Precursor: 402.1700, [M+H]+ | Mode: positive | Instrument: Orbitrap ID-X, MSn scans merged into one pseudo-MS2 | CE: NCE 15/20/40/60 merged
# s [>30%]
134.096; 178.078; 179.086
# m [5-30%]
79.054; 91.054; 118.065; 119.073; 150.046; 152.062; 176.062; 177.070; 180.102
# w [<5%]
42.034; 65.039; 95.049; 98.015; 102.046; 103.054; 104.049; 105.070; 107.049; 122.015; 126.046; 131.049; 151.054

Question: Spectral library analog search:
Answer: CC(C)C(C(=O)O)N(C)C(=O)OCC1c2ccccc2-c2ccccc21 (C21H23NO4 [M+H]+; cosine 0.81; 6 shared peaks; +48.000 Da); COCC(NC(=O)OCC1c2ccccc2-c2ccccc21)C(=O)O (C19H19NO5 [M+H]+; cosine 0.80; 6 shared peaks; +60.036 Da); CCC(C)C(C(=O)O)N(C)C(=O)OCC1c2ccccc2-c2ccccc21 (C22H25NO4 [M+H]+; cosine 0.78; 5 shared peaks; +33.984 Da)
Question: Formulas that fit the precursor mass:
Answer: C25H23NO4 (0.0 ppm), C19H29Cl2N3O2 (-2.4 ppm), C15H32NO7PS (-2.5 ppm), C10H21F6N7O3 (+4.3 ppm), C14H25F2N3O8 (+4.4 ppm); 54 CHNOPSFCl formulas within 5 ppm
Question: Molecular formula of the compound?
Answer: C25H23NO4
Question: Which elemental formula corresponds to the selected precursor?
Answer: C25H24NO4+
Question: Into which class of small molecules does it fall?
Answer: Carboxylic acids and derivatives / Amino acids, peptides, and analogues
Question: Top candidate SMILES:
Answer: CN(C(=O)OCC1c2ccccc2-c2ccccc21)C(Cc1ccccc1)C(=O)O
